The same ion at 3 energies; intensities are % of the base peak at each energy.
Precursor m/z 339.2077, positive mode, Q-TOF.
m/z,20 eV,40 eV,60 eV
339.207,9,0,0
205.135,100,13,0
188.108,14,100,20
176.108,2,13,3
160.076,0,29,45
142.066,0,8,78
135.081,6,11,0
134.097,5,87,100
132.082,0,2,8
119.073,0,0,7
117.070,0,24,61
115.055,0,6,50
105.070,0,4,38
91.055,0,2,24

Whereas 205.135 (C12H17N2O+) is the most intense fragment under gentle conditions, 134.097 (C9H12N+) prevails under harsh ones.
Precursor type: [M+H]+
Assign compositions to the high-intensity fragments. 205.135 C12H17N2O+; 188.108 C12H14NO+; 176.108 C11H14NO+; 160.076 C10H10NO+; 142.066 C10H8N+; 135.081 C9H11O+; 134.097 C9H12N+; 117.070 C9H9+
Chemical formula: C21H26N2O2
Which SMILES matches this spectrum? CC(CO)(NCCC(=O)N1CCc2ccccc2C1)c1ccccc1
